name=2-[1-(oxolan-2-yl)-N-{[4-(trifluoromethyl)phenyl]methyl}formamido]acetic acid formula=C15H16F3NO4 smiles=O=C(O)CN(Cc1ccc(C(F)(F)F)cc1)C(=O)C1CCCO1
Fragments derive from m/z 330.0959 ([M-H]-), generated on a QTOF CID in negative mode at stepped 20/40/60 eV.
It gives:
#;peak_mz;Int.;ion
1;159.043;100;C8H6F3-
2;330.096;77;C15H15F3NO4-
3;268.096;24;C14H13F3NO-
4;286.106;8;C14H15F3NO2-
5;145.027;7;C7H4F3-
6;214.049;6;C10H7F3NO-
7;238.085;3;C13H11F3N-
8;113.061;3;C6H9O2-
9;170.023;2;C8H3F3N-
10;194.043;2;C10H6F2NO-
